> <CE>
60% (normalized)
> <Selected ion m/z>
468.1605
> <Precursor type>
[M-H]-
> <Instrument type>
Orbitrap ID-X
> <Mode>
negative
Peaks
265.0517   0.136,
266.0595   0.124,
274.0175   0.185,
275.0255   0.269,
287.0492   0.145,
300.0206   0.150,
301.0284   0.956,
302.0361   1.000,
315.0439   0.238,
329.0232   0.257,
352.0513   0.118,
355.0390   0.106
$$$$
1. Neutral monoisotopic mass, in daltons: 469.1681
2. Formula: C24H25ClFN5O2
3. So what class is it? Diazanaphthalenes / Benzodiazines
4. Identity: Dacomitinib
5. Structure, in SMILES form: c1cc(F)c(Cl)cc1Nc1ncnc2cc(OC)c(NC(=O)C=CCN3CCCCC3)cc12
